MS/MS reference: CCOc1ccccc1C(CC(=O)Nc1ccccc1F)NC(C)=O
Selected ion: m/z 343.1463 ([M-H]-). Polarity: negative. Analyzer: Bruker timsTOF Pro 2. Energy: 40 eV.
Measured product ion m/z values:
strong (>30%): 110.0410
medium (5-30%): 236.0723 132.0460
weak (<5%): 118.0297 90.0351
